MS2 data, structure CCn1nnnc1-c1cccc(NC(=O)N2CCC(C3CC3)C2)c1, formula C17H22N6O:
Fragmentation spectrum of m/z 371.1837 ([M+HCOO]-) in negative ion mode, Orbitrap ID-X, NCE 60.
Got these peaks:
41.998(87) <CNO->
44.998(167)
117.045(27) <C7H5N2->
131.048(138)
142.041(35) <C8H4N3->
143.024(129)
157.028(34)
158.035(999)
159.056(30) <C9H7N2O->
254.129(89)
267.124(107)
